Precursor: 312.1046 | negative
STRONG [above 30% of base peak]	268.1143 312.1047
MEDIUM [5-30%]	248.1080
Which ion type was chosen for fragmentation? [M-H]-
From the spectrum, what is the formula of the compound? C18H16FNO3
Structure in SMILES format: Cc1ccc2c(c1)CN(C(=O)c1cc(F)cc(C(=O)O)c1)CC2
Instrument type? Bruker timsTOF Pro 2
CE: stepped 20/40/60 eV
Collision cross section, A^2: 180.1
